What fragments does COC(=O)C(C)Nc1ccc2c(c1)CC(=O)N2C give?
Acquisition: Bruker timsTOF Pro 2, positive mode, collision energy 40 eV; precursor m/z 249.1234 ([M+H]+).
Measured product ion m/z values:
106.0654 3 C7H8N+
116.0500 3 C8H6N+
118.0651 2 C8H8N+
133.0764 91 C8H9N2+
134.0839 59 C8H10N2+
161.0713 3 C9H9N2O+
162.0791 100 C9H10N2O+
189.1028 5 C11H13N2O+
Ion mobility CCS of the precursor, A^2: 160.8
